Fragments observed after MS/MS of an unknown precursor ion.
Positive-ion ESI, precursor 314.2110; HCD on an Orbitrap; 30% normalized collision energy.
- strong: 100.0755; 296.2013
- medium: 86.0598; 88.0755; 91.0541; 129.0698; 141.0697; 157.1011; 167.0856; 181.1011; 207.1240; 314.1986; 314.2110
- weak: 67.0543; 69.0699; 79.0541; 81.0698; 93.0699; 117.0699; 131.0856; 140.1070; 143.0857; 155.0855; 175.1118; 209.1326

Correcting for [M+H]+, the parent compound comes out at 314.2110 - 1.0073 = 313.2037 Da.
5 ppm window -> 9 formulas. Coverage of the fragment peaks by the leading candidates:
C10H25F2N7O2 -0.2 ppm, 81%
C20H27NO2 -1.5 ppm, 98%
C11H29FN5O2P -1.8 ppm, 79%
best_formula=C20H27NO2 ppm_error=-1.5 rdbe=8
What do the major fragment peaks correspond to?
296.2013 C20H26NO+, loss of water (H2O)
167.0856 C13H11+, loss of C7H17NO2
157.1011 C12H13+, loss of C8H15NO2
129.0698 C10H9+, loss of C10H19NO2
100.0755 C5H10NO+, loss of C15H18O; methylene-morpholinium
91.0541 C7H7+, loss of C13H21NO2
86.0598 C4H8NO+, loss of C16H20O
Portions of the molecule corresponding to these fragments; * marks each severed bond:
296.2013 *C(CC#CCN1CCOCC1)(c1ccccc1)C1CCCC1
157.1011 *C(*)(c1ccccc1)C1CCCC1
100.0755 *CN1CCOCC1
86.0598 *N1CCOCC1
Identified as C(O)(CC#CCN1CCOCC1)(c1ccccc1)C1CCCC1 (molecular formula C20H27NO2).
Spatial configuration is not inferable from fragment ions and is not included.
